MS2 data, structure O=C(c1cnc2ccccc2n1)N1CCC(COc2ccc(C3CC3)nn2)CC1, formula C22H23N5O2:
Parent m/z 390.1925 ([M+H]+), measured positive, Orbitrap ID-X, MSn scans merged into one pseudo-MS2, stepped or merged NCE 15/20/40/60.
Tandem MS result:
m/e	INTENSITY	assignment
51.0230	35	C4H3+
52.0182	4	C3H2N+
74.0150	4
75.0229	51
76.0181	19	C5H2N+
92.0494	2	C6H6N+
102.0337	31	C7H4N+
120.0443	16	C7H6NO+
129.0446	93	C8H5N2+
130.0399	46
147.0552	97	C8H7N2O+
175.0502	9
254.1288	100	C15H16N3O+
